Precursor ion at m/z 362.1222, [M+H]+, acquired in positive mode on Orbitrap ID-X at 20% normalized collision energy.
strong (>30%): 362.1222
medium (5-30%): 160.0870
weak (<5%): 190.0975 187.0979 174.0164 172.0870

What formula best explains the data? C17H14F3N5O. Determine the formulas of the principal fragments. 172.0870 C10H10N3+; 160.0870 C9H10N3+. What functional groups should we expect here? amide; pyridine; pyrazole; pyrimidine; trifluoromethyl. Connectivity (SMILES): Cc1cc2ncc3c(n2n1)CCN(C(=O)c1ccc(C(F)(F)F)nc1)C3.
